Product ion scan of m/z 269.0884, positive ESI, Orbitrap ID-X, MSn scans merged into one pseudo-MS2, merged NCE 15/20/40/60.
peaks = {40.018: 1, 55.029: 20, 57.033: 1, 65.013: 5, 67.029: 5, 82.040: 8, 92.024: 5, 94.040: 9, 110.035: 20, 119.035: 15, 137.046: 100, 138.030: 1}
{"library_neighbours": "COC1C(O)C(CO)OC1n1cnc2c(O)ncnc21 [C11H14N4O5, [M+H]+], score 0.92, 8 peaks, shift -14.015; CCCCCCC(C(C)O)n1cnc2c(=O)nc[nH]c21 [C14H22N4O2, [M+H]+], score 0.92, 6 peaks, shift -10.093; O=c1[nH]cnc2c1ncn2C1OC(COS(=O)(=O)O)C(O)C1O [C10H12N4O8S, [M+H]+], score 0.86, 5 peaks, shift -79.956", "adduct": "[M+H]+", "formula": "C10H12N4O5", "smiles": "O=c1nc[nH]c2c1ncn2C1OC(CO)C(O)C1O", "name": "inosine"}
